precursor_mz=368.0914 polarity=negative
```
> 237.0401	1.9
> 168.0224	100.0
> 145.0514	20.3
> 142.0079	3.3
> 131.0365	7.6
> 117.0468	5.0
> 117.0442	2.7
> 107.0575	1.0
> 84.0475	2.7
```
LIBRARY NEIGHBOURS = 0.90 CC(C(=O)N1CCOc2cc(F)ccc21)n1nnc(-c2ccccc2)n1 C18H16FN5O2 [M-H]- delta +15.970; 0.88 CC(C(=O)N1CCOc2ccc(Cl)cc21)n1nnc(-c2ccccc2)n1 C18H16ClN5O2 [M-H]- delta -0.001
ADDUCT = [M-H]-
CANDIDATE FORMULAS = C12H23ClF3NO4S (-0.4 ppm), C18H16ClN5O2 (-1.6 ppm), C10H18Cl2FN9O (-2.3 ppm), C14H19F4N3S2 (+8.2 ppm), C19H13F6N (+9.4 ppm); 122 CHNOPSFCl formulas within 10 ppm
FORMULA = C18H16ClN5O2
FRAGMENTS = 168.0224 C8H7ClNO-; 145.0514 C7H5N4-; 142.0079 C6H5ClNO-
SMILES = CC(C(=O)N1CCOc2c(Cl)cccc21)n1nnc(-c2ccccc2)n1
INSTRUMENT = Bruker timsTOF Pro 2
COLLISION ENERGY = 20/40/60 eV combined
CCS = 183.5
